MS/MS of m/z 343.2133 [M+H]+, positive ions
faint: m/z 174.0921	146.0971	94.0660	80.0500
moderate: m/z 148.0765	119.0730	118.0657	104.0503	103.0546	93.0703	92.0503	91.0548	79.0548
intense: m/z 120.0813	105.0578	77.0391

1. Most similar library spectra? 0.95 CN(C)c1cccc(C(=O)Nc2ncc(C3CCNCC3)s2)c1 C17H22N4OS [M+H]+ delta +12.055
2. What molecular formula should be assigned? C19H26N4O2
3. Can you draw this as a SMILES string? Cc1cc(CN2CCCN(C(=O)c3cccc(N(C)C)c3)CC2)no1
4. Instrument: Bruker timsTOF Pro 2
5. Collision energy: 60 eV
6. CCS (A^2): 185.3
